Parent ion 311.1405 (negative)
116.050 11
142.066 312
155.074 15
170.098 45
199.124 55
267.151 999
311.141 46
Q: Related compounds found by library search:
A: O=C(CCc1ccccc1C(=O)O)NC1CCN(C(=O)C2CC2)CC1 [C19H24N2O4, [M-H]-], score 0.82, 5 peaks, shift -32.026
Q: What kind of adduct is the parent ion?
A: [M-H]-
Q: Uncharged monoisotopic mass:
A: 312.1474
Q: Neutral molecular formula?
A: C18H20N2O3
Q: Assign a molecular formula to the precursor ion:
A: C18H19N2O3-
Q: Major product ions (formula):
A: 267.151 C17H19N2O-, 199.124 C13H15N2-, 170.098 C12H12N-, 142.066 C10H8N-
Q: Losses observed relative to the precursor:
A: CO2 (carbon dioxide) to 267.151
Q: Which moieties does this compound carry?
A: carboxylic acid, amide, benzene ring, indole, piperidine
Q: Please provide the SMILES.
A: O=C(O)C1(C(=O)N2CCC(c3c[nH]c4ccccc34)CC2)CC1
Q: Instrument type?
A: Bruker timsTOF Pro 2
Q: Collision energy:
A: 20/40/60 eV combined
Q: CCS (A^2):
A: 181.7
